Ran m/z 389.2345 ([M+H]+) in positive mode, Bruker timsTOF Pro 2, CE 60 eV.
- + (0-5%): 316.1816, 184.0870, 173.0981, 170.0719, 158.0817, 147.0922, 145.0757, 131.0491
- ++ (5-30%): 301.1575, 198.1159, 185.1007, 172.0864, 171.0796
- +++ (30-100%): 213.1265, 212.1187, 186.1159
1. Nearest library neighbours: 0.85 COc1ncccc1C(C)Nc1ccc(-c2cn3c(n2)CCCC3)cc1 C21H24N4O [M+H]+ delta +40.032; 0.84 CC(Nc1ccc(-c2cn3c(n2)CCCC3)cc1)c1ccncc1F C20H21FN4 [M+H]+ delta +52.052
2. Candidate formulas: C24H28N4O (+2.3 ppm), C13H30F2N6O5 (+6.8 ppm), C22H38Cl2O (-7.1 ppm); 53 CHNOPSFCl formulas within 10 ppm
3. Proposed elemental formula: C24H28N4O
4. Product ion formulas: 316.1816 C21H22N3+; 212.1187 C13H14N3+; 198.1159 C13H14N2+; 186.1159 C12H14N2+; 184.0870 C11H10N3+; 172.0864 C10H10N3+; 170.0719 C10H8N3+
5. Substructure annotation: amide, aniline nitrogen, benzene ring, imidazole
6. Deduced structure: CC(Nc1ccc(-c2cn3c(n2)CCCC3)cc1)c1ccc(C(=O)N(C)C)cc1
